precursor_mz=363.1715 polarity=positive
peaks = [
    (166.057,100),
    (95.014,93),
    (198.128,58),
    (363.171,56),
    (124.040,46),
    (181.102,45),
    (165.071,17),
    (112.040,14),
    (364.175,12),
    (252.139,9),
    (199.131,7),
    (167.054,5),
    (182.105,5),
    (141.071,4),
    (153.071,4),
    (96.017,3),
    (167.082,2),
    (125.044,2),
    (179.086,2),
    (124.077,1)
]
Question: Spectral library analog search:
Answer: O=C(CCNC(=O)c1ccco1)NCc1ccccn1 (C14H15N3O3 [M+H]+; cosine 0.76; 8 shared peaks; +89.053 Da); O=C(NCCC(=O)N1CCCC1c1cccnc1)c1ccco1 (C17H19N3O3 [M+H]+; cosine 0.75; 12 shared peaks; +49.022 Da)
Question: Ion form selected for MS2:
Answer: [M+H]+
Question: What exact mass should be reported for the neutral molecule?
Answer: 362.1630
Question: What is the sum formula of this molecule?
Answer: C22H22N2O3
Question: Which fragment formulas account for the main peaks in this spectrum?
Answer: 198.128 C14H16N+, 124.040 C6H6NO2+, 95.014 C5H3O2+
Question: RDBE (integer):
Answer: 13
Question: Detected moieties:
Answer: amide; benzene ring; pyrrolidine; furan
Question: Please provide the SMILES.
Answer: O=C(NCCC(=O)N1CCCC1c1cccc2ccccc12)c1ccco1
Question: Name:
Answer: N-{3-[2-(naphthalen-1-yl)pyrrolidin-1-yl]-3-oxopropyl}furan-2-carboxamide
Question: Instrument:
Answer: Bruker timsTOF Pro 2
Question: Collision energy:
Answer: stepped 20/40/60 eV
Question: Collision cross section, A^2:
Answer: 189.0
